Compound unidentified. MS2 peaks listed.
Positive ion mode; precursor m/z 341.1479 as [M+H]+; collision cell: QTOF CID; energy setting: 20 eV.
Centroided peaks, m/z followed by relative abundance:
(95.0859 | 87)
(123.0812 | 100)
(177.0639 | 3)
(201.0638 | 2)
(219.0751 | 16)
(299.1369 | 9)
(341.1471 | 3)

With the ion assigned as [M+H]+, the free molecule has mass 341.1479 - 1.0073 = 340.1406.
61 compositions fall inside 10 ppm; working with C17H19F3N2O2 (+2.2 ppm; RDBE 8).
Main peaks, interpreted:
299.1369 C15H18F3N2O+, loss of ketene (C2H2O)
219.0751 C9H10F3N2O+, loss of C8H10O
95.0859 C7H11+, loss of C10H9F3N2O2
Compound: CC(=O)Nc1ccc(C(F)(F)F)cc1NC(=O)C1CC2CCC1C2; Formula: C17H19F3N2O2
Stereo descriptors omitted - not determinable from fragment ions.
